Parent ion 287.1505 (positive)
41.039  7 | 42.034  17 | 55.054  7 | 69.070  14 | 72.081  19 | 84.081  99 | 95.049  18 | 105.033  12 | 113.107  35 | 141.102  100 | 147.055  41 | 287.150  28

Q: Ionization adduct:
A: [M+H]+
Q: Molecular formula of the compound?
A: C15H18N4O2
Q: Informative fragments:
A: 72.081 = valine immonium
Q: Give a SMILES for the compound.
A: CC1(C)CNC(=O)C1NCc1nnc(-c2ccccc2)o1
Q: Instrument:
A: Orbitrap ID-X, MSn scans merged into one pseudo-MS2
Q: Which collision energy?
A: merged NCE 20/30/40/60
